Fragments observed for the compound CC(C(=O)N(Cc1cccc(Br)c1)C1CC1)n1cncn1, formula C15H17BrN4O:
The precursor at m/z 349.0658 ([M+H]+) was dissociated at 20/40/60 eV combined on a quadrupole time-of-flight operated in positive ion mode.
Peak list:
89.039 8.4 C7H5+ | 90.047 13.6 C7H6+ | 104.063 14.9 | 168.965 100.0 C7H6Br+ | 182.981 18.0 | 252.039 10.0 C12H15BrN+ | 280.034 7.5 C13H15BrNO+ | 349.067 54.2 C15H18BrN4O+
CCS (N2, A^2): 173.4
